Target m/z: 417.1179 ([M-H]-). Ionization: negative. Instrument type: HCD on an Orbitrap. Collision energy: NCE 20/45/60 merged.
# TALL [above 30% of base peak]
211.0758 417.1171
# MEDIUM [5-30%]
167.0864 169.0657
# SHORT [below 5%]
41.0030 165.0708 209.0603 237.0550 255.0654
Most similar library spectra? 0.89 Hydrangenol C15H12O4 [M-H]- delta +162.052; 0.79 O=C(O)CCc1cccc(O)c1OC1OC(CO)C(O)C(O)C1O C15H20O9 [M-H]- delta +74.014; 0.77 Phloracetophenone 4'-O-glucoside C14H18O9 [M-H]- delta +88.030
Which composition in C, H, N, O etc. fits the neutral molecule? C21H22O9
Connectivity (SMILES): C(=Cc1cc(O)cc(O)c1C(=O)OC1OC(CO)C(O)C(O)C1O)c1ccccc1
